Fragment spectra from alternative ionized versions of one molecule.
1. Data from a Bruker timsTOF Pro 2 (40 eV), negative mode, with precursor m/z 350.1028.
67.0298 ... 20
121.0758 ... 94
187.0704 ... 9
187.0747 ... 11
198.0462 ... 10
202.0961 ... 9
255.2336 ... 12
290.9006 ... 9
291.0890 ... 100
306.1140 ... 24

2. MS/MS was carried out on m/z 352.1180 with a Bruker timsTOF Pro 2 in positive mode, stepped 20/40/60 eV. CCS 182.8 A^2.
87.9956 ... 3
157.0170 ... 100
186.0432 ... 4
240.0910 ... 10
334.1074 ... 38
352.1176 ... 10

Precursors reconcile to 351.1101 from 350.1028 as [M-H]-; 351.1107 from 352.1180 as [M+H]+.
FORMULA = C15H18ClN5O3
FRAGMENTS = from the [M-H]- precursor, 306.1140 C14H17ClN5O-; 121.0758 C7H9N2-; 67.0298 C3H3N2-
SMILES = c1(C)c(Cl)c(C(=O)N2CCC(n3cc(C(=O)O)cn3)CC2)nn1C
